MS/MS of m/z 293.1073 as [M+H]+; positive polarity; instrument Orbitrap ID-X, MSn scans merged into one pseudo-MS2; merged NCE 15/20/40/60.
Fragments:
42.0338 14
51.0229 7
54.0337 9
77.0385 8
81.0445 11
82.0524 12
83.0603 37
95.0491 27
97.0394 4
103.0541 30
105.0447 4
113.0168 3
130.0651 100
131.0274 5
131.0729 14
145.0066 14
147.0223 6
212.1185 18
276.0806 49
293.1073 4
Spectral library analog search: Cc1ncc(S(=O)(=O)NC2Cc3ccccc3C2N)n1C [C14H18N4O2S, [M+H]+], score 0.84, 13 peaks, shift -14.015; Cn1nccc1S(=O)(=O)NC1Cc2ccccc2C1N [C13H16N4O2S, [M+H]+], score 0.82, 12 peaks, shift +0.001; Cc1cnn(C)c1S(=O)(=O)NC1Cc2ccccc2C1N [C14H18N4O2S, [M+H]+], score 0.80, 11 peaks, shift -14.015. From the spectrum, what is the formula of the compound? C13H16N4O2S. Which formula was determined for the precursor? C13H17N4O2S+. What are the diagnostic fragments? 77.0385 = phenyl. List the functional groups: primary amine; sulfonamide; benzene ring; imidazole. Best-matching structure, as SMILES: Cn1cnc(S(=O)(=O)NC2Cc3ccccc3C2N)c1. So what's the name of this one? N-[(1R,2R)-1-amino-2,3-dihydro-1H-inden-2-yl]-1-methyl-1H-imidazole-4-sulfonamide.
